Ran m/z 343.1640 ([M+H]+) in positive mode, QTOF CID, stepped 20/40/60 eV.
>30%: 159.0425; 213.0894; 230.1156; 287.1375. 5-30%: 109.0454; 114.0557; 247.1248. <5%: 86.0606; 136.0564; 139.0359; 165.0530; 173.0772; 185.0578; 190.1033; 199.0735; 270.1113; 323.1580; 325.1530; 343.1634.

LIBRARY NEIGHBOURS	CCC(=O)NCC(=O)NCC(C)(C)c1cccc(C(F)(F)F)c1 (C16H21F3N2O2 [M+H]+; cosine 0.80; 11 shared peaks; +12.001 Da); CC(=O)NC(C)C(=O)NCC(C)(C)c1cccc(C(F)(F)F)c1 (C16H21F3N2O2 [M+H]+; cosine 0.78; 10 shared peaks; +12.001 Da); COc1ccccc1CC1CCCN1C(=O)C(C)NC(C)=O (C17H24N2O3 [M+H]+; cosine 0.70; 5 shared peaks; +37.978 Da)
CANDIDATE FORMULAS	C17H21F3N2O2 (+3.5 ppm), C16H32Cl2OS (+4.8 ppm), C22H24ClF (+4.9 ppm), C12H19F5N6 (-7.0 ppm); 53 CHNOPSFCl formulas within 10 ppm
FORMULA	C17H21F3N2O2
SMILES	CCC(=O)NCC(=O)NCC1(c2cccc(C(F)(F)F)c2)CCC1
